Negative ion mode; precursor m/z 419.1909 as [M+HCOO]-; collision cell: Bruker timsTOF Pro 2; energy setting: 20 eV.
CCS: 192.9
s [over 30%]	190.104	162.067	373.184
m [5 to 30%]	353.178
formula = C20H24F2N4O
smiles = Cc1nnc2n1CC(C(=O)NCC1(c3cccc(F)c3F)CCCC1)CC2
